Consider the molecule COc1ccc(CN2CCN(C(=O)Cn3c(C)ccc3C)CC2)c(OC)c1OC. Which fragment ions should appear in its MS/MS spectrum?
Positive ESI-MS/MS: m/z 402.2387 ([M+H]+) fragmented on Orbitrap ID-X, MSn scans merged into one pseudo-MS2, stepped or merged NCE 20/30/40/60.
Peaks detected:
msms = {181.0859: 100, 166.0625: 69, 65.0385: 22, 136.0519: 16, 91.0542: 15, 121.0284: 12, 135.0440: 12, 151.0389: 11, 165.0546: 11, 78.0463: 8, 105.0334: 4, 95.0491: 3, 106.0413: 3, 79.0541: 2, 77.0385: 2, 108.0569: 2}
